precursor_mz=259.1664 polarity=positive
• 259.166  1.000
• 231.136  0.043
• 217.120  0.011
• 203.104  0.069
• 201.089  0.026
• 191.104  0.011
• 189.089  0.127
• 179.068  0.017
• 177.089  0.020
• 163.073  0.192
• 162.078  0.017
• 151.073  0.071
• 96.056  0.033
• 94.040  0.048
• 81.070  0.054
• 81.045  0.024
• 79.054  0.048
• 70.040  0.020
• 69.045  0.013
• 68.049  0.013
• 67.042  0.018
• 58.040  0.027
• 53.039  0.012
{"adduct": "[M+H]+", "candidate_formulas": "C13H18N6 (-0.7 ppm), C15H21F3 (-1.6 ppm), C12H22N2O4 (+4.5 ppm)", "formula": "C13H18N6", "fragments": "203.104 C9H11N6+; 189.089 C8H9N6+; 163.073 C6H7N6+", "rdbe": "8", "smiles": "CCn1c(-c2ccn[nH]2)nnc1N1CC2CCC2C1", "instrument": "Orbitrap ID-X", "collision_energy": "merged NCE 20/45/60"}
